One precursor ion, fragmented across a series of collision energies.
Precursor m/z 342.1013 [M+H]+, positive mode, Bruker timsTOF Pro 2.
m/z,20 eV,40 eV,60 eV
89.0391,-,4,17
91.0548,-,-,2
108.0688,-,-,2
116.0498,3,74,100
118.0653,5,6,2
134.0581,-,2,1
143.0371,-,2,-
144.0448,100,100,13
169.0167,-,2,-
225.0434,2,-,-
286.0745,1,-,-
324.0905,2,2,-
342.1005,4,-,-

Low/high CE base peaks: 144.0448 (C9H6NO+) / 116.0498 (C8H6N+).
formula: C18H16ClN3O2
smiles: CCC(=O)Nc1ccc(Cl)c(NC(=O)c2cccc3cc[nH]c23)c1
